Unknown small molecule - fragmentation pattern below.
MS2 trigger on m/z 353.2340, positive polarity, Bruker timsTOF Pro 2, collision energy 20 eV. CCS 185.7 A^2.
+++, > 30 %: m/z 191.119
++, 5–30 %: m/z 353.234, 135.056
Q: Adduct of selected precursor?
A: [M+H]+
Q: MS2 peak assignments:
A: 191.119 C11H15N2O+, 135.056 C7H7N2O+
Q: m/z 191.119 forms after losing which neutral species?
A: C10H14N2
Q: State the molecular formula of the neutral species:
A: C21H28N4O
Q: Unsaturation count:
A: 10
Q: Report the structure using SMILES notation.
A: CCC(C)n1ncc(C(=O)N2CCN(C)c3ccccc3C2)c1C1CC1
Q: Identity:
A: 4-[1-(butan-2-yl)-5-cyclopropyl-1H-pyrazole-4-carbonyl]-1-methyl-2,3,4,5-tetrahydro-1H-1,4-benzodiazepine
